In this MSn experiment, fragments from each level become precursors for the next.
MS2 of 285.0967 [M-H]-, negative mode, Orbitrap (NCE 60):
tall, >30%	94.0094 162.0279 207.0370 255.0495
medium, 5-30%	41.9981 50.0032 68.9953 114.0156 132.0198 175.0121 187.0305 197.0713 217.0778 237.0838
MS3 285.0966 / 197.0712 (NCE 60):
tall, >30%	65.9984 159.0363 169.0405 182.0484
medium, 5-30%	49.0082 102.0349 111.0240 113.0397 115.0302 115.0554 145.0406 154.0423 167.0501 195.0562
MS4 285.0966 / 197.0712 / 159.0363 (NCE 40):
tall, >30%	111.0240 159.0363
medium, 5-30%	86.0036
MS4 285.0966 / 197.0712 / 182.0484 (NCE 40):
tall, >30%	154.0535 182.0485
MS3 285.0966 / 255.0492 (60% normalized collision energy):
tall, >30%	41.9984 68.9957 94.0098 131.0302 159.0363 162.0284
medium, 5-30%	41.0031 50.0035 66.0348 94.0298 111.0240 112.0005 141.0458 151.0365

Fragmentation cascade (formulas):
C12H12F3N4O-, minus C2H6 gives C10H6F3N4O-
1. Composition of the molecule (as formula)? C12H13F3N4O
2. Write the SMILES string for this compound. CCC(C)C1=NN(c2ccc(C(F)(F)F)nn2)C(=O)C1
